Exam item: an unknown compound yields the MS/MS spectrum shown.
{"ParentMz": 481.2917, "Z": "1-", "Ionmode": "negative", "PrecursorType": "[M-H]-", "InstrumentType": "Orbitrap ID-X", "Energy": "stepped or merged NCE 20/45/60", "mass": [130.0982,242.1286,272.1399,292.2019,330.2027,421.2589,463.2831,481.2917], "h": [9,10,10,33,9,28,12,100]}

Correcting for [M-H]-, the parent compound comes out at 481.2917 + 1.0073 = 482.2990 Da.
How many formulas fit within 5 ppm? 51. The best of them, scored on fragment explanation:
C20H39N10O2P -1.1 ppm, 89%
C26H38N6O3 -3.2 ppm, 92%
C17H40FN10O3P -3.5 ppm, 92%
Rather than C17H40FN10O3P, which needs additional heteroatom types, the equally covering C26H38N6O3 is selected (-3.2 ppm, RDBE 11).
Fragment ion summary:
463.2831 C26H35N6O2-, loss of water (H2O)
421.2589 C25H33N4O2-, loss of CH4N2O
292.2019 C16H26N3O2-, loss of C10H11N3O
272.1399 C15H18N3O2-, loss of C11H19N3O
242.1286 C14H16N3O-, loss of C12H21N3O2
Ontology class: Organic acids and derivatives > Carboxylic acids and derivatives > Amino acids, peptides, and analogues
Conclusion: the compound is NC(=O)C(Cc1ccccc1)NC(=O)C(CCCN=C(N)N)NC(=O)C12CC3CC(CC(C3)C1)C2, formula C26H38N6O3.
